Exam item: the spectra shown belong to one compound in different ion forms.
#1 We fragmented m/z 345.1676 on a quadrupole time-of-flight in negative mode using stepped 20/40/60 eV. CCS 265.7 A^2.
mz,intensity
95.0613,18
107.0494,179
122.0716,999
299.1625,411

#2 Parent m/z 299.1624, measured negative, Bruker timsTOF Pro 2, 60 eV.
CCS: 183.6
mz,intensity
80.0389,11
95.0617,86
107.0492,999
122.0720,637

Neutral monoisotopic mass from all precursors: 300.1694 from 345.1676 as [M+HCOO]-; 300.1697 from 299.1624 as [M-H]-.
Formula: C15H20N6O
Fragments: from the [M+HCOO]- precursor, 299.1625 C15H19N6O-, 122.0716 C6H8N3-
Name: 3-(1-cyclopentyl-1H-pyrazol-4-yl)-1-(2-ethylpyrimidin-5-yl)urea
Smiles: CCc1ncc(NC(=O)Nc2cnn(C3CCCC3)c2)cn1
